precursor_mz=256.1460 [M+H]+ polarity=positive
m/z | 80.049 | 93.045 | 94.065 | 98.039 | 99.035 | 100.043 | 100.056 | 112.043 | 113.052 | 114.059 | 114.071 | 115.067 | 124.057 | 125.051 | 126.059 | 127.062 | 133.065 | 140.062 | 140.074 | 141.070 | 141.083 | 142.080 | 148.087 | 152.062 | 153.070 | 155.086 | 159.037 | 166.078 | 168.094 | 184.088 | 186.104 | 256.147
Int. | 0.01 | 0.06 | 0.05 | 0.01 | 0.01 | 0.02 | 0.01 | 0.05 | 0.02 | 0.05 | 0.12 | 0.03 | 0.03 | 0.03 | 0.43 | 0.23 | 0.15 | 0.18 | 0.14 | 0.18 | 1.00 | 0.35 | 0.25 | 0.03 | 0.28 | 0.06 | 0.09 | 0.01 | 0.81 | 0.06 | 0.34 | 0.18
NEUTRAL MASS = 255.1383
CANDIDATE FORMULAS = C12H18FN3O2 (+1.6 ppm), C9H19F2N3O3 (-2.8 ppm), C7H19ClFN7 (+5.0 ppm), C11H23ClFNO2 (-5.5 ppm), C15H17N3O (+6.1 ppm); 10 CHNOPSFCl formulas within 10 ppm
FORMULA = C12H18FN3O2
FRAGMENTS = 168.094 C8H11FN3+, 142.080 C6H9FN3+, 126.059 C6H7FN2+
RDBE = 5
GROUPS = alcohol, morpholine, pyrimidine, aryl fluoride
SMILES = CCc1ncnc(N2CCOCC2CCO)c1F
NAME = 2-[4-(6-ethyl-5-fluoropyrimidin-4-yl)morpholin-3-yl]ethan-1-ol
INSTRUMENT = Bruker timsTOF Pro 2
COLLISION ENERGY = 40 eV
CCS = 153.9
